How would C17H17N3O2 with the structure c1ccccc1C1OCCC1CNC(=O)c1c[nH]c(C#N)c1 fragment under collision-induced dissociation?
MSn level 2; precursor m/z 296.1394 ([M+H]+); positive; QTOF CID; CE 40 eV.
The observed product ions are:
# 30-100%
119.024
# 5-30%
128.062,143.085
# 0-5%
115.055,91.029,127.054,91.055,117.070
CCS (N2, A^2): 175.5
